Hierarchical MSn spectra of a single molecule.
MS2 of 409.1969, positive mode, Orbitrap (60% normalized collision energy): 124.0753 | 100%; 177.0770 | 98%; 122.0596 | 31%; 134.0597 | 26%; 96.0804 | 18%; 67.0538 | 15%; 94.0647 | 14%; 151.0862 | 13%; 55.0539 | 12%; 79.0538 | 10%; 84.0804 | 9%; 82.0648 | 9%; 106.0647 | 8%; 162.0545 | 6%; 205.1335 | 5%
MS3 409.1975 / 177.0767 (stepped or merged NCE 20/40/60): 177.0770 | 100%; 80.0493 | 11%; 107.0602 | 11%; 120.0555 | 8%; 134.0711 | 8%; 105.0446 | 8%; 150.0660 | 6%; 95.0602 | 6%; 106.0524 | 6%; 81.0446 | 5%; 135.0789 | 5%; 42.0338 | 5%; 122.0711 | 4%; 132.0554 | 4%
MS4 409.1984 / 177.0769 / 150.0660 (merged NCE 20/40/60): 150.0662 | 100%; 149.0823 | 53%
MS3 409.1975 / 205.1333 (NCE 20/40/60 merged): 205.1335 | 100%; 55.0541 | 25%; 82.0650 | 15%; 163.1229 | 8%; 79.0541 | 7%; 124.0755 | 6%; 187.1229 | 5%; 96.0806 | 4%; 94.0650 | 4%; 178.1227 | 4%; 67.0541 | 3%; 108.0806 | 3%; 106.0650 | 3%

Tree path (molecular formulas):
C21H25N6O3+, minus C13H16N2O2 gives C8H9N4O+, minus CHN gives C7H8N3O+
C21H25N6O3+, minus C9H8N4O2 gives C12H17N2O+
adduct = [M+H]+
formula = C21H24N6O3
smiles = Cn1cc(-c2cnc(OC3CCN(C(=O)c4noc5c4CCCC5)CC3)nc2)cn1
